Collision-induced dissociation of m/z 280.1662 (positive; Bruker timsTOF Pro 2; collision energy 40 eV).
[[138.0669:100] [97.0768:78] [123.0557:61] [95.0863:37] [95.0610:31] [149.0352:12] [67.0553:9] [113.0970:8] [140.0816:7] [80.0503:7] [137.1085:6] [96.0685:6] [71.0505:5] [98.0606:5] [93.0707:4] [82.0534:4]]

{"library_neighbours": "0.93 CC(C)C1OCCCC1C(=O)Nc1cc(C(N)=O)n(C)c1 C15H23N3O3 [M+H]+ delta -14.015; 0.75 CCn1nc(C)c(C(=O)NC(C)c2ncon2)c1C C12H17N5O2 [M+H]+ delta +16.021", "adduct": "[M+H]+", "formula": "C14H21N3O3", "fragments": "138.0669 C6H8N3O+, 123.0557 C6H7N2O+, 97.0768 C5H9N2+", "smiles": "CCC1OCCCC1C(=O)Nc1cc(C(N)=O)n(C)c1"}
